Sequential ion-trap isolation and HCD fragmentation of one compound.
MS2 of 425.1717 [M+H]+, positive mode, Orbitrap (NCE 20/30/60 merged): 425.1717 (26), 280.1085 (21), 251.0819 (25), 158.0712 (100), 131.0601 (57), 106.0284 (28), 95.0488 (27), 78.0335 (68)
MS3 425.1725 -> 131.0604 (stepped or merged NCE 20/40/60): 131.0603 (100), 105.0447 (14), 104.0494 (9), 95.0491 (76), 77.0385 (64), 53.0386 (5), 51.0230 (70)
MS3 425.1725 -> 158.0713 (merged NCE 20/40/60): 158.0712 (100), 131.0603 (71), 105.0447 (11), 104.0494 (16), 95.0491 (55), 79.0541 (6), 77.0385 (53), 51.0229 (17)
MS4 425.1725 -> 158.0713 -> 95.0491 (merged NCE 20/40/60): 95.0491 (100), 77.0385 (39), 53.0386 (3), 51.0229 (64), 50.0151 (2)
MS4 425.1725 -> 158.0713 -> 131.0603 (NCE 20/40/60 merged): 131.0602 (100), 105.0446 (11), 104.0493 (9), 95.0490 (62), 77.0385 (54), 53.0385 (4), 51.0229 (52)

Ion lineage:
C24H21N6O2+ -(C15H13N3O2)-> C9H8N3+ -(CHN)-> C8H7N2+
formula: C24H20N6O2
smiles: Cc1ccc(-c2cc(C(=O)NCc3nncn3-c3ccccc3)c3c(C)noc3n2)cc1
